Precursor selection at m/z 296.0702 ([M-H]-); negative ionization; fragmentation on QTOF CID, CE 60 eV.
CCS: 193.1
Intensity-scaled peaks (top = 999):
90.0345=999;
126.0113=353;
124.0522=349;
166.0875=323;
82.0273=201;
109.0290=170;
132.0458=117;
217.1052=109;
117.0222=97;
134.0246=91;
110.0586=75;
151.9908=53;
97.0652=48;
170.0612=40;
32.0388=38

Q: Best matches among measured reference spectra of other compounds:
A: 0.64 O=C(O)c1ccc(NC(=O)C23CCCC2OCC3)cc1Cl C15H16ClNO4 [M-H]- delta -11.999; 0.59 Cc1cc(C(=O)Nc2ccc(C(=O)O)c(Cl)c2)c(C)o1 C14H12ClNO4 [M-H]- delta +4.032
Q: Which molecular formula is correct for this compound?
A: C14H16ClNO4
Q: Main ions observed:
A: 166.0875 C9H12NO2-; 132.0458 C8H6NO-; 126.0113 C6H5ClN-; 109.0290 C6H5O2-; 90.0345 C6H4N-
Q: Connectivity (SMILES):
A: O=C(CCC1CCCO1)Nc1ccc(C(=O)O)c(Cl)c1
Q: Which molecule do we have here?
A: 2-chloro-4-[3-(oxolan-2-yl)propanamido]benzoic acid
